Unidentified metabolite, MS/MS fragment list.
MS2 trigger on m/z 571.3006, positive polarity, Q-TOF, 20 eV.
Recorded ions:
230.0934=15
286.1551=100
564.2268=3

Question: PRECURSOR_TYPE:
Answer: [2M+H]+
Question: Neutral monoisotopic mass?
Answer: 285.1477
Question: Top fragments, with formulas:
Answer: 286.1551 C16H20N3O2+; 230.0934 C12H12N3O2+
Question: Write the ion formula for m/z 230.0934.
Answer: C12H12N3O2+
Question: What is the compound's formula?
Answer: C16H19N3O2
Question: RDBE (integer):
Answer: 9
Question: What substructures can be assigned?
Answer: amide; benzene ring
Question: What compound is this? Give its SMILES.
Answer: CC(C)(C)NC(=O)c1cccc(-c2noc(C3CC3)n2)c1
Question: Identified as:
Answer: N-tert-butyl-3-(5-cyclopropyl-1,2,4-oxadiazol-3-yl)benzamide
